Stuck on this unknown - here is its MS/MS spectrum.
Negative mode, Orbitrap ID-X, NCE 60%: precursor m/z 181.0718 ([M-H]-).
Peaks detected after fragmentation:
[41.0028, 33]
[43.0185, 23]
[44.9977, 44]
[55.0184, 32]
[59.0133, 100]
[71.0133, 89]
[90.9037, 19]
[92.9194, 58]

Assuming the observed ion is [M-H]-, M is 181.0718 + 1.0073 = 182.0791 Da.
Tolerance 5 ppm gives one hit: C6H14O6, mass error +0.2 ppm, RDBE 0.
Candidate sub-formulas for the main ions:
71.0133 C3H3O2-, loss of C3H10O4
59.0133 C2H3O2-, loss of C4H10O4
55.0184 C3H3O-, loss of C3H10O5
43.0185 C2H3O-, loss of C4H10O5
41.0028 C2HO-, loss of C4H12O5
Note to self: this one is OCC(O)C(O)C(O)C(O)CO, C6H14O6.
Which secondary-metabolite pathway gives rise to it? Carbohydrates > Saccharides
Biological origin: Theonella swinhoei, Aronia melanocarpa, Schefflera bodinieri, Escherichia coli, among others
